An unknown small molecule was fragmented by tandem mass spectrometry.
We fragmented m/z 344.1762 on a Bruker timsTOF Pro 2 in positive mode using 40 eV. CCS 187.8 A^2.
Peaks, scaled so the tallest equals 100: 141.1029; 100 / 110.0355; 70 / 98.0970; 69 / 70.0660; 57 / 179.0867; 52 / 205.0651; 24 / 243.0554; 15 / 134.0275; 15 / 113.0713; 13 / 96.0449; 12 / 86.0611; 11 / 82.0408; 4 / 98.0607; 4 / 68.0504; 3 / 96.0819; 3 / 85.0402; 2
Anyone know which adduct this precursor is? [M+H]+
What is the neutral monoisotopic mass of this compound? 343.1678
Annotated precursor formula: C14H26N5O3S+
Q: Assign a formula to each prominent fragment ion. 243.0554 C8H11N4O3S+; 205.0651 C7H13N2O3S+; 134.0275 C4H8NO2S+; 113.0713 C5H9N2O+; 110.0355 C4H4N3O+; 96.0449 C5H6NO+; 86.0611 C4H8NO+; 70.0660 C4H8N+
m/z 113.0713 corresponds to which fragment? C5H9N2O+
Fragment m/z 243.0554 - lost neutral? C6H15N
Any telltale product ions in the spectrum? 70.0660 = pyrrolinium (proline/pyrrolidine immonium)
Best-fit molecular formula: C14H25N5O3S
Calc. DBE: 5
Which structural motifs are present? sulfonamide, urea, pyrrolidine, pyrazole
Canonical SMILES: CCNS(=O)(=O)C1CCN(C(=O)Nc2cnn(C(C)(C)C)c2)C1
